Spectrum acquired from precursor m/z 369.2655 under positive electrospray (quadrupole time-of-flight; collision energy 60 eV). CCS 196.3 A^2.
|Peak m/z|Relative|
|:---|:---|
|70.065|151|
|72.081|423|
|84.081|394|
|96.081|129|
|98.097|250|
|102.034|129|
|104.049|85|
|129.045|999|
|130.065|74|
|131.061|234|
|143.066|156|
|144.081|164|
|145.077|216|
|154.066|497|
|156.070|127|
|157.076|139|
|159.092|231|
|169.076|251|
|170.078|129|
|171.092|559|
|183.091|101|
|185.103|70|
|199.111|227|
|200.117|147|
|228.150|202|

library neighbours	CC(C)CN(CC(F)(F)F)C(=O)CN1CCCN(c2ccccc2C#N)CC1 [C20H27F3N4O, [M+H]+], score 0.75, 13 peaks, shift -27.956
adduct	[M+H]+
neutral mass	368.2576
formula	C22H32N4O
fragments	171.092 C11H11N2+; 154.066 C11H8N+; 129.045 C8H5N2+
smiles	CC1CCC(NC(=O)C(C)N2CCCN(c3ccccc3C#N)CC2)CC1
